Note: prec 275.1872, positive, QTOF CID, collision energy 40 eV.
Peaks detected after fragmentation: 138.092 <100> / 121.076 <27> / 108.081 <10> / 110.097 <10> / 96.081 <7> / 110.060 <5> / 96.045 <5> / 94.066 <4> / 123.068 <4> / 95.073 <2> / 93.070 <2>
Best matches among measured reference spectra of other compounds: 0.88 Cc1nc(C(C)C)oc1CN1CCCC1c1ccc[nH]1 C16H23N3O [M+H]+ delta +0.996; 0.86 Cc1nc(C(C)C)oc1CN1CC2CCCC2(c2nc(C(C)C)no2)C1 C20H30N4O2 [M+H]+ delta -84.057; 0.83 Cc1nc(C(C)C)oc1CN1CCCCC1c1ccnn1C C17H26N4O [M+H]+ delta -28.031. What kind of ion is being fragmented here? [M+H]+. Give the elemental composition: C15H22N4O. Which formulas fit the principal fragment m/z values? 138.092 C8H12NO+; 121.076 C7H9N2+; 110.097 C7H12N+; 108.081 C7H10N+; 96.081 C6H10N+. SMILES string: N1(Cc2oc(C(C)C)nc2C)CCCC1c1ccn[nH]1.
